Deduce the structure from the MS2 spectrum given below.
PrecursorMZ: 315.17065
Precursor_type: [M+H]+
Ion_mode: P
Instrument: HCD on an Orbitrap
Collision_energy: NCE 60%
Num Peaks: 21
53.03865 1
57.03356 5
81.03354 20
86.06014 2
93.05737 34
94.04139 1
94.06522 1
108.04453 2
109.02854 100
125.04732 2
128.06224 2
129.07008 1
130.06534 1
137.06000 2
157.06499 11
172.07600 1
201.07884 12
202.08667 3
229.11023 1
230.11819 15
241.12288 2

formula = C18H22N2O3
groups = amide; primary amine; benzene ring
smiles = CCOc1ccc(Oc2ccc(NC(=O)C(C)CN)cc2)cc1
